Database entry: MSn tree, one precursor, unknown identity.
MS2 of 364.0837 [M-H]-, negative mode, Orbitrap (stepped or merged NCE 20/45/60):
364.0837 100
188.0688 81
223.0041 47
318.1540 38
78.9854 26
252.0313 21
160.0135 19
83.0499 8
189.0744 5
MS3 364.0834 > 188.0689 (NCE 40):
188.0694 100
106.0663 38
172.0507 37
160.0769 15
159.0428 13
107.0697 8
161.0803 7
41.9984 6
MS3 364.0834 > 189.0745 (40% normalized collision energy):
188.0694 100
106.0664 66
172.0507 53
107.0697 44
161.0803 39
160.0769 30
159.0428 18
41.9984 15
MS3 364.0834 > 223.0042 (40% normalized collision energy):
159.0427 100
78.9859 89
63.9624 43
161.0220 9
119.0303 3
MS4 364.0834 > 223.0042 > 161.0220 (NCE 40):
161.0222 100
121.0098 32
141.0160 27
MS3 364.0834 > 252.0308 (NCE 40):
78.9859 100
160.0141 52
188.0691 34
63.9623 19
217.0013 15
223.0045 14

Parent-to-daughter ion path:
C15H17F3NO4S- -(C6H8O4S)-> C9H9F3N-
C15H17F3NO4S- -(C7H11NO2)-> C8H6F3O2S- -(CH2OS)-> C7H4F3O-
C15H17F3NO4S- -(C6H8O2)-> C9H9F3NO2S-
{"formula": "C15H18F3NO4S", "smiles": "CS(=O)(=O)c1cc(CNC(=O)C2(O)CCCC2)cc(C(F)(F)F)c1"}
